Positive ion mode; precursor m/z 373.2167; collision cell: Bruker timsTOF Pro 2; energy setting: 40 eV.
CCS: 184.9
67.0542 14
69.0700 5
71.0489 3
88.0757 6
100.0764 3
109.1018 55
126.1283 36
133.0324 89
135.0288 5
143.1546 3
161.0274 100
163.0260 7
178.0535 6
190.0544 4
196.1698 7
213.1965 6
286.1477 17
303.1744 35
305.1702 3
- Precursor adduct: [M+H]+
- Formula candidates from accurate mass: C21H31F3S (-1.2 ppm), C18H32N2O4S (+3.1 ppm), C16H34F2N2OS2 (+3.7 ppm), C16H34FO6P (+4.6 ppm), C13H30F2N6O2S (-6.7 ppm); 55 CHNOPSFCl formulas within 10 ppm
- Which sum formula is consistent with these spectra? C18H32N2O4S
- Product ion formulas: 303.1744 C14H27N2O3S+; 161.0274 C6H9O3S+; 133.0324 C5H9O2S+; 126.1283 C8H16N+; 109.1018 C8H13+
- Annotation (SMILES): CCCC(=O)NCC1CCC(CNC(=O)C2CCS(=O)(=O)CC2)CC1
